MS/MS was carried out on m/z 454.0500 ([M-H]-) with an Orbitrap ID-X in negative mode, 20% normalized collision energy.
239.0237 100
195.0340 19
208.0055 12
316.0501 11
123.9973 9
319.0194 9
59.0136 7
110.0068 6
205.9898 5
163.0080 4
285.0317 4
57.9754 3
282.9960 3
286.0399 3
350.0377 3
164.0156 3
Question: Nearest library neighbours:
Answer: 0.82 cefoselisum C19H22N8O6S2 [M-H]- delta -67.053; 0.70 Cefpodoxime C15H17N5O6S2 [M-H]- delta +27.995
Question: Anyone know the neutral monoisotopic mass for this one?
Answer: 455.0569
Question: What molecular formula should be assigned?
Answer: C16H17N5O7S2
Question: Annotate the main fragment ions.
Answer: 282.9960 C9H7N4O3S2-, 195.0340 C7H7N4OS-, 163.0080 C6H3N4S-, 123.9973 C4H2N3S-, 110.0068 C5H4NS-, 59.0136 C2H3O2-, 57.9754 CNS-
Question: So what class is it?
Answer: Organoheterocyclic compounds > Lactams > Beta lactams
Question: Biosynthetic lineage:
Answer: Amino acids and Peptides / β-lactams
Question: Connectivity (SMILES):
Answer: CON=C(C(=O)NC1C(=O)N2C(C(=O)O)=C(COC(C)=O)CSC12)c1csc(N)n1
Question: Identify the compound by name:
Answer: cefotaxime
Question: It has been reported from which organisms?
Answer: Melodinus khasianus, Melodinus cochinchinensis
